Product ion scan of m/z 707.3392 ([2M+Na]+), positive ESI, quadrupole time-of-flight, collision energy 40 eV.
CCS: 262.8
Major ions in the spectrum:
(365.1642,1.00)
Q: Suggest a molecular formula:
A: C20H23FN2O2
